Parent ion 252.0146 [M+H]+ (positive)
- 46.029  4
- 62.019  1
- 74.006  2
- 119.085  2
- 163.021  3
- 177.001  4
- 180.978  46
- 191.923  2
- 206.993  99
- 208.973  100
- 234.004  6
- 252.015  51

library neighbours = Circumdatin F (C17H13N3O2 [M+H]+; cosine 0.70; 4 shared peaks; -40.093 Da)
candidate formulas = C11H9NO2S2 (-0.6 ppm), C5H8F3NO5S (-0.8 ppm), C9H3F2N5S (-1.6 ppm), C10H9Cl2F2N (-2.7 ppm), C6H9F4NOS2 (+4.6 ppm); 14 CHNOPSFCl formulas within 5 ppm
formula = C11H9NO2S2
class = Benzothiophenes / 1-benzothiophenes
name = kb NB 142-70
smiles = O=C1NCCSc2c1sc1ccc(O)cc21
instrument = Orbitrap ID-X
collision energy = 30% (normalized)
